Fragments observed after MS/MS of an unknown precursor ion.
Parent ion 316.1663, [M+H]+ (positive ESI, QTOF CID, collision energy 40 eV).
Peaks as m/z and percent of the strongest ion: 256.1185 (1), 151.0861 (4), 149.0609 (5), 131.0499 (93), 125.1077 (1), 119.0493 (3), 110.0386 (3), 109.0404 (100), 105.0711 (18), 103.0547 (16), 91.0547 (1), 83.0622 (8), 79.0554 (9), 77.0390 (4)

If [M+H]+ is correct, the neutral compound is 316.1663 - 1.0073 = 315.1590 Da.
Mass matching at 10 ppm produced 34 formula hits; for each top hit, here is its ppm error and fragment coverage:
C10H21N9OS +0.1 ppm, 100%
C17H21N3O3 +2.3 ppm, 99%
C11H22N7O2P +5.6 ppm, 100%
C10H18FN9O2 +7.2 ppm, 99%
Peak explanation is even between C17H21N3O3 and C10H21N9OS. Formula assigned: C17H21N3O3 (+2.3 ppm, RDBE 9).
My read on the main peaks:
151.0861 C8H11N2O+, loss of C9H11NO2
149.0609 C9H9O2+, loss of C8H13N3O
131.0499 C9H7O+, loss of C8H15N3O2
109.0404 C5H5N2O+, loss of C12H17NO2
105.0711 C8H9+, loss of C9H13N3O3
103.0547 C8H7+, loss of C9H15N3O3
83.0622 C4H7N2+, loss of C13H15NO3
79.0554 C6H7+, loss of C11H15N3O3
77.0390 C6H5+, loss of C11H17N3O3; phenyl
Matched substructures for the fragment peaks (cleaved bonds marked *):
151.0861 *C(=O)c1cn(C(C)C)nc1C
149.0609 *CCc1ccc(C(=O)O)cc1
131.0499 *CCc1ccc(C(*)=O)cc1
109.0404 *C(=O)c1cn(*)nc1C
Formula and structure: C17H21N3O3; Cc1nn(C(C)C)cc1C(=O)NCCc1ccc(C(=O)O)cc1
